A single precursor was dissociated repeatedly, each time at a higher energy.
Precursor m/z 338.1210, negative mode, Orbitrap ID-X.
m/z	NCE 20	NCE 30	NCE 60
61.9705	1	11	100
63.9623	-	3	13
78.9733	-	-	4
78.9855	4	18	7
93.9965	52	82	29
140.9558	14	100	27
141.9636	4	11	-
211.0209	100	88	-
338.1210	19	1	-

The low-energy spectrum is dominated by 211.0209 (C5H11N2O3S2-), the high-energy spectrum by 61.9705 (NOS-).
adduct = [M-H]-
fragments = 211.0209 C5H11N2O3S2-, 141.9636 CH4NO3S2-, 140.9558 CH3NO3S2-, 78.9855 CH3O2S-, 63.9623 O2S-, 61.9705 NOS-
formula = C12H25N3O4S2
smiles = CCC(C)(C)CNC(=O)N1CCS(=O)(=NS(C)(=O)=O)CC1
